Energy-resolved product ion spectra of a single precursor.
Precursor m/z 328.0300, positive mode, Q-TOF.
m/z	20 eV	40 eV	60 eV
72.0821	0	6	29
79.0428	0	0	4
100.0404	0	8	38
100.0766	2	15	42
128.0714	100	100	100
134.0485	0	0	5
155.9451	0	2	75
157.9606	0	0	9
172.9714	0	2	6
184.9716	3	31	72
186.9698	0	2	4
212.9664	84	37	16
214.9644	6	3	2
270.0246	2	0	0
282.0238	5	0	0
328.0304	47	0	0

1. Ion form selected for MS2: [M+H]+
2. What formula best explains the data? C12H14BrN3O3
3. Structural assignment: CN(CC(=O)Nc1ccc(Br)cn1)C1CCOC1=O
